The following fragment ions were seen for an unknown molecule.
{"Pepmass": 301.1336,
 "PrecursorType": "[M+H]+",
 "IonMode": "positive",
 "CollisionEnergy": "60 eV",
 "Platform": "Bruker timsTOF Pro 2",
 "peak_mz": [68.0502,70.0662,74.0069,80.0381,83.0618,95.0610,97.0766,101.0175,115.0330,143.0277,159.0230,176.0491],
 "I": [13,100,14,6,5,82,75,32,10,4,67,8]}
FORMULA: C12H20N4O3S
SMILES: CCC(=O)N1CCC(NS(=O)(=O)c2cn(C)c(C)n2)C1
